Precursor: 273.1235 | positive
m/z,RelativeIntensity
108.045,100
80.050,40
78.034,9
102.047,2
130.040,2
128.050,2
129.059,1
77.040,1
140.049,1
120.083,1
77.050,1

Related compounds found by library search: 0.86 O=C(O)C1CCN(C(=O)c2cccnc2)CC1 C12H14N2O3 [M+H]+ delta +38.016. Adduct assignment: [M+H]+. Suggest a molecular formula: C15H16N2O3. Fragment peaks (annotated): 108.045 C6H6NO+, 80.050 C5H6N+, 78.034 C5H4N+. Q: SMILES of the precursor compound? Cn1cccc1C(=O)NC(Cc1ccccc1)C(=O)O. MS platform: Bruker timsTOF Pro 2. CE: 60 eV. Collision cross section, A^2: 158.6.
